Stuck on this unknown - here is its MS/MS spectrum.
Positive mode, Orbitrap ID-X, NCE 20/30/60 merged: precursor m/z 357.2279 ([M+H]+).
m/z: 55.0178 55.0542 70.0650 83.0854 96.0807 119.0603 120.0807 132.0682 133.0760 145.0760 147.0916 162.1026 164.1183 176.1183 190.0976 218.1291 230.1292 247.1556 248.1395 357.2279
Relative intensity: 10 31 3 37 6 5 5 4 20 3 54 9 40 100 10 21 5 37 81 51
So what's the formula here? C20H28N4O2
Functional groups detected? amide, piperidine, pyrimidine
Write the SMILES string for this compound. O=C(C1CN(C(=O)C2CCCCC2)C1)N1CCC(c2ccncn2)CC1
